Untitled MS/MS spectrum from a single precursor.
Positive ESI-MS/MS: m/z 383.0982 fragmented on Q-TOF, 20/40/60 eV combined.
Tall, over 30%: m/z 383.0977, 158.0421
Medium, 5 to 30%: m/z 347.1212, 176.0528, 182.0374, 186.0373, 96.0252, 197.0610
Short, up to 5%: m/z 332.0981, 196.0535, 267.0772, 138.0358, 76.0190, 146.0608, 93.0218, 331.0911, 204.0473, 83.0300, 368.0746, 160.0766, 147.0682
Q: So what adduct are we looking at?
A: [M+H]+
Q: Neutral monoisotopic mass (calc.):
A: 382.0896
Q: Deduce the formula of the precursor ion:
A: C18H18ClF2N2O3+
Q: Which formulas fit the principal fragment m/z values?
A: 347.1212 C18H17F2N2O3+; 332.0981 C17H14F2N2O3+; 267.0772 C15H11N2O3+; 186.0373 C8H6F2NO2+; 158.0421 C7H6F2NO+
Q: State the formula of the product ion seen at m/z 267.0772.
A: C15H11N2O3+
Q: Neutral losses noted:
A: ClH (hydrogen chloride) to 347.1212
Q: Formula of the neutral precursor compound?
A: C18H17ClF2N2O3
Q: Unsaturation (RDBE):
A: 10
Q: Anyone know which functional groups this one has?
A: amide, methoxy, benzene ring, pyridine, aryl chloride
Q: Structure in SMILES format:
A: COc1ccc(Cl)c2c1N(C(=O)c1cc(OCC(F)F)ccn1)CCC2
Q: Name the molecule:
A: 5-chloro-1-[4-(2,2-difluoroethoxy)pyridine-2-carbonyl]-8-methoxy-1,2,3,4-tetrahydroquinoline
